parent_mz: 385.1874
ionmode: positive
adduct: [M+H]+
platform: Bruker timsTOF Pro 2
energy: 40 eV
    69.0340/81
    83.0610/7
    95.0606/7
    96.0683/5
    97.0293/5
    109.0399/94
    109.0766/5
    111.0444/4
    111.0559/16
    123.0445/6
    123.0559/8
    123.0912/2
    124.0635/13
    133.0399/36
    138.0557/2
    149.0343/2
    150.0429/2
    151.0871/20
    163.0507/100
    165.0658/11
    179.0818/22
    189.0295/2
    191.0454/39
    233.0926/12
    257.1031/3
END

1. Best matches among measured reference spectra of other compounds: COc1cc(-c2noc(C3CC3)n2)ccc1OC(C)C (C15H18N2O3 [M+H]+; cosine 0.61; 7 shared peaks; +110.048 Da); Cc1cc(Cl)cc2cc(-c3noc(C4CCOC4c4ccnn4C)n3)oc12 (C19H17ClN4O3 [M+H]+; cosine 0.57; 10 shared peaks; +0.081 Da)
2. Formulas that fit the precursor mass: C20H24N4O4 (+1.0 ppm), C12H25F5N4O4 (+1.4 ppm), C16H31F2N2O2PS (-2.8 ppm), C15H24F4N4O3 (+4.3 ppm), C21H25FN4S (+4.5 ppm); 82 CHNOPSFCl formulas within 10 ppm
3. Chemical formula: C20H24N4O4
4. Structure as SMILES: COc1cc(-c2noc(C3CCOC3c3ccnn3C)n2)ccc1OC(C)C
5. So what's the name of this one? 3-[3-methoxy-4-(propan-2-yloxy)phenyl]-5-[(2R,3R)-2-(1-methyl-1H-pyrazol-5-yl)oxolan-3-yl]-1,2,4-oxadiazole
